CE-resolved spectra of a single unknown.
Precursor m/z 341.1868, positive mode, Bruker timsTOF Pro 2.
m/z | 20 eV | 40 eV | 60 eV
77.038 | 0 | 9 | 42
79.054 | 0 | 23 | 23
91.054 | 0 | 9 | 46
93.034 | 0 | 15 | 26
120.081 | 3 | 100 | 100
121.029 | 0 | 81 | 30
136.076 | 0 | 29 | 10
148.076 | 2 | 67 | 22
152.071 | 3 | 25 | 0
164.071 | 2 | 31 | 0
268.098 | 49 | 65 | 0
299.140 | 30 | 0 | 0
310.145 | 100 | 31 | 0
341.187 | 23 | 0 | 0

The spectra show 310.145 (C19H20NO3+) as the strongest signal at low energy, with 120.081 (C8H10N+) taking its place at high energy.
{"adduct": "[M+H]+", "fragments": "310.145 C19H20NO3+; 299.140 C17H19N2O3+; 268.098 C16H14NO3+; 164.071 C9H10NO2+; 152.071 C8H10NO2+; 148.076 C9H10NO+; 136.076 C8H10NO+; 121.029 C7H5O2+", "formula": "C20H24N2O3", "smiles": "CNC(=O)c1cccc(OCC(=O)N(c2ccccc2C)C(C)C)c1"}
